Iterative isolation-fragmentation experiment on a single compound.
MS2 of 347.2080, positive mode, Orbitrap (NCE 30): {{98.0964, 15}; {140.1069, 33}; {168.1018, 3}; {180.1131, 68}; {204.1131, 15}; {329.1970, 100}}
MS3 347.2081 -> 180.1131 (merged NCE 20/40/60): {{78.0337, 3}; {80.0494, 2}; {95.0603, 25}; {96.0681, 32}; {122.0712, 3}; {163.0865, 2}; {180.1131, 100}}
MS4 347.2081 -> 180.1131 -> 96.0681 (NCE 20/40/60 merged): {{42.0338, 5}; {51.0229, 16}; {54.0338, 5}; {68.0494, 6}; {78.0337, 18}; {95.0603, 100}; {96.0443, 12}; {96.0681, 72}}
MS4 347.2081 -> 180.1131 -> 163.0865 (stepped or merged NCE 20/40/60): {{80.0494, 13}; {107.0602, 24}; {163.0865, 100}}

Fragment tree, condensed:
C18H27N4O3+ -(C9H13NO2)-> C9H14N3O+ -(C4H6NO)-> C5H8N2+
C18H27N4O3+ -(C9H13NO2)-> C9H14N3O+ -(H3N)-> C9H11N2O+
Question: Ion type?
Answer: [M+H]+
Question: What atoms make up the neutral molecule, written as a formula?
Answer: C18H26N4O3
Question: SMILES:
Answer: CC(=O)NC1(C(=O)Nc2ccc(N3CCOCC3)cn2)CCCCC1
